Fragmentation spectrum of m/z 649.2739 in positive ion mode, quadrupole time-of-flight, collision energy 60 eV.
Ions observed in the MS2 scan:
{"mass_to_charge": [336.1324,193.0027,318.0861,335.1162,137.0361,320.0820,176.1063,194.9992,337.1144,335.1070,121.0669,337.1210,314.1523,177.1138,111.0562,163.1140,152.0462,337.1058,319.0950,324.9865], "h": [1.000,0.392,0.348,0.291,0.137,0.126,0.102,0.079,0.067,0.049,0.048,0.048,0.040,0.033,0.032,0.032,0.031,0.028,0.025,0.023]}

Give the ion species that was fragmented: [2M+Na]+
MolecularFormula: C17H19N3O3
Major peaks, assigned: 163.1140 C11H15O+, 152.0462 C6H6N3O2+, 121.0669 C8H9O+, 111.0562 C5H7N2O+
Annotated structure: COc1ccc(C2CCCN2C(=O)Cn2cccnc2=O)cc1
